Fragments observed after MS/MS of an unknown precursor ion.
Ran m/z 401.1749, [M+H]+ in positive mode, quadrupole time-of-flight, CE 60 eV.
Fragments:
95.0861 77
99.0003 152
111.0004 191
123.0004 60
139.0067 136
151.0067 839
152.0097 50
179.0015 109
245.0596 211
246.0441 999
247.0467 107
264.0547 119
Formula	C21H25ClN4O2
Smiles	O=C(c1nc(C2CC2)n(-c2ccccc2Cl)n1)N1CCOC2(CCCCC2)C1
Name	4-[1-(2-chlorophenyl)-5-cyclopropyl-1H-1,2,4-triazole-3-carbonyl]-1-oxa-4-azaspiro[5.5]undecane
